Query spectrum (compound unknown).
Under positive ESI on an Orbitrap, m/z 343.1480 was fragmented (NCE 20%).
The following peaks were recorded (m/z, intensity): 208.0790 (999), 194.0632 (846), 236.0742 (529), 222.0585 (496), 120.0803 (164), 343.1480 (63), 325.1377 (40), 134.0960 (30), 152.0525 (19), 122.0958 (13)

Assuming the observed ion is [M+H]+, M is 343.1480 - 1.0073 = 342.1407 Da.
Taking C19H22N2O2S from the 29 candidates at 5 ppm (+1.5 ppm error, RDBE 10).
Can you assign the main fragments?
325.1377 C19H21N2OS+, loss of water (H2O)
236.0742 C12H14NO2S+, loss of C7H9N
222.0585 C11H12NO2S+, loss of C8H11N
208.0790 C11H14NOS+, loss of C8H9NO
194.0632 C10H12NOS+, loss of C9H11NO
120.0803 C8H10N+, loss of C11H13NO2S
Cleavage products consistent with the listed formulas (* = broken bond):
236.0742 *C(=O)CSCC(=O)Nc1ccccc1CC
222.0585 *C(=O)CSCC(=O)Nc1ccc(C)cc1
208.0790 *CSCC(=O)Nc1ccccc1CC
120.0803 *Nc1ccccc1CC
Result: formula C19H22N2O2S, SMILES c1cc(C)ccc1NC(=O)CSCC(=O)Nc1ccccc1CC
